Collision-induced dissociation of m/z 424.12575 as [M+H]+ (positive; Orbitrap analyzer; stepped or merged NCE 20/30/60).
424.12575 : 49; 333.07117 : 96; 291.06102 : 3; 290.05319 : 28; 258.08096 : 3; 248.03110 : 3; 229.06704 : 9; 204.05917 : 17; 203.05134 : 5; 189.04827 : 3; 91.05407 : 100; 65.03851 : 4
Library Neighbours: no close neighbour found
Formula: C21H21N5OS2
Smiles: CC(=O)CSc1nnc(-c2sc3nc(C)cc(C)c3c2N)n1Cc1ccccc1
